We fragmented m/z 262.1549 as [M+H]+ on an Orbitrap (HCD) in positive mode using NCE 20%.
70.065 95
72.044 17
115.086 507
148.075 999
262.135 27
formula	C14H19N3O2
precursor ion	C14H20N3O2+
diagnostic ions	70.065 = pyrrolinium (proline/pyrrolidine immonium)
groups	amide, secondary amine, pyridine, pyrrolidine
smiles	O=C(NC1CCCc2[nH]c(=O)ccc21)C1CCCN1
